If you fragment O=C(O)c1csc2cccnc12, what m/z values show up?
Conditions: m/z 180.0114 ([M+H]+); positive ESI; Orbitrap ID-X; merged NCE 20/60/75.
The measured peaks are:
63.0226 95
90.0335 142
106.9947 77
134.0056 392 C7H4NS+
152.0162 31 C7H6NOS+
162.0007 46 C8H4NOS+
180.0114 999 C8H6NO2S+
